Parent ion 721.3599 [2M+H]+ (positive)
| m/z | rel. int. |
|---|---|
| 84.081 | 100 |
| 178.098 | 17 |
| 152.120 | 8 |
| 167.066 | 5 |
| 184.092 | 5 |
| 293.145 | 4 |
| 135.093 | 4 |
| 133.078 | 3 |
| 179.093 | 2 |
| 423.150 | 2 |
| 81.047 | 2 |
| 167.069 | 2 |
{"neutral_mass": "360.1762", "formula": "C19H22F2N4O", "fragments": "184.092 C10H12F2N+, 178.098 C9H12N3O+, 167.066 C10H9F2+, 84.081 C5H10N+", "diagnostic_ions": "84.081 = tetrahydropyridinium (piperidine type)", "smiles": "C(=O)(NCC1(c2ccc(F)cc2F)CC1)N1CCCCC1c1cn[nH]c1", "instrument": "Bruker timsTOF Pro 2", "collision_energy": "60 eV", "ccs": "255.4"}
